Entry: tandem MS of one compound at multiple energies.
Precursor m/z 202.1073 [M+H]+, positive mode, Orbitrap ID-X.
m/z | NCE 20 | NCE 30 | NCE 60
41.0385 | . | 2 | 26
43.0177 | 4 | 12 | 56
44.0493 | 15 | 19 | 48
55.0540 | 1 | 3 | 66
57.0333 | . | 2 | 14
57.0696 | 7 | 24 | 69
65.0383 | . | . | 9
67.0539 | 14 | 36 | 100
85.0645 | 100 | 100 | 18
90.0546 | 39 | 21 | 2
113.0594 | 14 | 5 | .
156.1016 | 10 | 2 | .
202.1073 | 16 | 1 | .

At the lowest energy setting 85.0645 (C5H9O+) is the base peak; at the highest, 67.0539 (C5H7+) is.
{"fragments": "113.0594 C6H9O2+, 90.0546 C3H8NO2+, 85.0645 C5H9O+, 67.0539 C5H7+, 57.0696 C4H9+, 57.0333 C3H5O+, 55.0540 C4H7+, 44.0493 C2H6N+", "formula": "C9H15NO4", "smiles": "CC(NC(=O)C1CCOCC1)C(=O)O", "name": "2-(oxan-4-ylformamido)propanoic acid"}
